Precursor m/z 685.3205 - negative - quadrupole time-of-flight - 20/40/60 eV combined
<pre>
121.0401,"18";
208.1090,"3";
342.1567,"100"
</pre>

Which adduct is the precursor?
[2M-H]-
Identify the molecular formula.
C17H21N5O3
Note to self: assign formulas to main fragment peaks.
342.1567 C17H20N5O3-, 208.1090 C10H14N3O2-, 121.0401 C6H5N2O-
Unsaturation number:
10
Candidate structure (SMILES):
CC1Cc2c(nn(C)c2C(=O)N2CC(c3nccc(O)n3)C2)C(C)O1
What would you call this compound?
rac-2-{1-[(5R,7S)-2,5,7-trimethyl-2H,4H,5H,7H-pyrano[3,4-c]pyrazole-3-carbonyl]azetidin-3-yl}pyrimidin-4-ol
